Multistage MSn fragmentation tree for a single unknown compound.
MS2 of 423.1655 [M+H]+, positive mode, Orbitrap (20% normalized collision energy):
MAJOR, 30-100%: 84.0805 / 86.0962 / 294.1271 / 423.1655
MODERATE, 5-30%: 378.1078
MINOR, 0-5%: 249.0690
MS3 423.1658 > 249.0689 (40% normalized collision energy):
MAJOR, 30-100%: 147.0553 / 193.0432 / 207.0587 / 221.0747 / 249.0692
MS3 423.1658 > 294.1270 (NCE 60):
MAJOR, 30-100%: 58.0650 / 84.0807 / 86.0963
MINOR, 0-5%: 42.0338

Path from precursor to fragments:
C20H25F2N4O2S+ -(C8H12F2N2)-> C12H13N2O2S+
C20H25F2N4O2S+ -(C6H5F2N)-> C14H20N3O2S+
Q: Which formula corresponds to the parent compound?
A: C20H24F2N4O2S
Q: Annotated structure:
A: CN(C)CCCn1c2c(c(SCC(=O)Nc3ccc(F)cc3F)nc1=O)CCC2
